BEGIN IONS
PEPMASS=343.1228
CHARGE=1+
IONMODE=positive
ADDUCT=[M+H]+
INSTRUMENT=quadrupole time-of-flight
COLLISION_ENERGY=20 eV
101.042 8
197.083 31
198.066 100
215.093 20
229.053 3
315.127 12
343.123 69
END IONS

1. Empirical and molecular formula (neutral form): C17H18N4O2S
2. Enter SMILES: CCCCC(Sc1ccc2nnc(-c3ccccc3)n2n1)C(=O)O
